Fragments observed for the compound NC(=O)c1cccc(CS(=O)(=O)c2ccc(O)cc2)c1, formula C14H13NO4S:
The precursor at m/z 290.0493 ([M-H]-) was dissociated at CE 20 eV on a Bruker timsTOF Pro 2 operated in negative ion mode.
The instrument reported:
- (92.0268; 4) = C6H4O-
- (108.0221; 20)
- (155.9885; 78) = C6H4O3S-
- (226.0874; 13)
- (290.0501; 100) = C14H12NO4S-
Ion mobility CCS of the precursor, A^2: 157.0
